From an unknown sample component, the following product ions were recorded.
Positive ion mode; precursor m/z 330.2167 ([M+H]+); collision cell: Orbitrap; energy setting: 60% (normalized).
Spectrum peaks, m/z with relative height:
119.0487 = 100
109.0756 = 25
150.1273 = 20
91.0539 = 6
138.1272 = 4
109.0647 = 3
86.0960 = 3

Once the [M+H]+ adduct is accounted for, M = 330.2167 - 1.0073 = 329.2094 Da.
Formula: C19H27N3O2, -2.7 ppm, RDBE 8 (one of 10 candidates at 5 ppm).
Given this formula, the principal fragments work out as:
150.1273 C10H16N+, loss of C9H12N2O2
138.1272 C9H16N+, loss of C10H12N2O2
119.0487 C8H7O+, loss of C11H21N3O
109.0756 C6H9N2+, loss of C13H19NO2
109.0647 C7H9O+, loss of C12H19N3O
91.0539 C7H7+, loss of C12H21N3O2
Here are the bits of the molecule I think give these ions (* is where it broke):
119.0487 *C(=O)c1ccc(C)cc1
91.0539 *c1ccc(C)cc1
Structure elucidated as Cc1ccc(C(=O)N2CCC(C(N)=O)(N3CCCCC3)CC2)cc1; its formula is C19H27N3O2.
